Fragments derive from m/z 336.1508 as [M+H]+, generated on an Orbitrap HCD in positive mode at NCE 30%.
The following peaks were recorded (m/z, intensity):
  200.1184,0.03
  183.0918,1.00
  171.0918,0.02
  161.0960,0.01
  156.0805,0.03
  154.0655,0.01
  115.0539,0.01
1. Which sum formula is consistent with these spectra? C20H18FN3O
2. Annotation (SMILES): O=C(Cc1ccccc1F)N1CCc2[nH]cnc2C1c1ccccc1
3. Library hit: 2-(2-FLUOROPHENYL)-1-{4-PHENYL-1H,4H,5H,6H,7H-IMIDAZO[4,5-C]PYRIDIN-5-YL}ETHAN-1-ONE
